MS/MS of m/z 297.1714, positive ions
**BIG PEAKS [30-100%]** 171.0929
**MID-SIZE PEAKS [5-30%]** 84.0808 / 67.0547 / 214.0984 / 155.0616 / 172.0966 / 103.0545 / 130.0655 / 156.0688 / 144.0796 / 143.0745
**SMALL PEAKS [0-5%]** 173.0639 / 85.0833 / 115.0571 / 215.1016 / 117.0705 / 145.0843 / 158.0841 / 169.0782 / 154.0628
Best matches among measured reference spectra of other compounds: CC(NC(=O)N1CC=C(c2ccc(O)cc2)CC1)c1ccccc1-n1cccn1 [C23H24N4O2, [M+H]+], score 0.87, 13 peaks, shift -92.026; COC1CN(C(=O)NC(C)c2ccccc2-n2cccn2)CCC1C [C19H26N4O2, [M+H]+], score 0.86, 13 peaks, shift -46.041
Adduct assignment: [M+H-CH3OH]+
Mass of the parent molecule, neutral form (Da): 328.1899
Formula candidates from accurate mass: C18H24N4O2 (+1.3 ppm), C12H30Cl2N6 (-1.7 ppm), C15H28ClF3N2 (+3.1 ppm); 30 CHNOPSFCl formulas within 10 ppm
Proposed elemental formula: C18H24N4O2
Note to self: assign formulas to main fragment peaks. 214.0984 C12H12N3O+, 171.0929 C11H11N2+, 155.0616 C10H7N2+, 84.0808 C5H10N+, 67.0547 C5H7+
What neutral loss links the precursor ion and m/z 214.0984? C5H9N
Connectivity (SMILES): COC1(CNC(=O)NCc2cccc(-c3cnn(C)c3)c2)CCC1
Which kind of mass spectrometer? Bruker timsTOF Pro 2
Collision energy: 40 eV
CCS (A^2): 175.8
